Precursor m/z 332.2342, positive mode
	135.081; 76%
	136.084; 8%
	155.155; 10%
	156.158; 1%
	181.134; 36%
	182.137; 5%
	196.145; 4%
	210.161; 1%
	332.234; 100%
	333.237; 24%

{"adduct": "[M+H]+", "formula": "C19H29N3O2", "groups": "methoxy; tertiary amine; urea; benzene ring; piperidine", "smiles": "COc1ccc(CNC(=O)N2CCCC3CN(C)CCC32)cc1C", "instrument": "Bruker timsTOF Pro 2", "collision_energy": "20 eV", "ccs": "183.2"}
